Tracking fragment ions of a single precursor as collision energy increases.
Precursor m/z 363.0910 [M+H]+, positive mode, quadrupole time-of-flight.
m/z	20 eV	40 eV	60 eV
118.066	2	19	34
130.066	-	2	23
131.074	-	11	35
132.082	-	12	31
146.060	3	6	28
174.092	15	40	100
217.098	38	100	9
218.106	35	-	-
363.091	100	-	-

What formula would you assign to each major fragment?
146.060 C9H8NO+
Proposed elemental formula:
C18H16ClFN2O3
Structure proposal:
NC(=O)c1cccc2c1CCCN2C(=O)COc1ccc(F)cc1Cl
Record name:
1-[2-(2-chloro-4-fluorophenoxy)acetyl]-1,2,3,4-tetrahydroquinoline-5-carboxamide
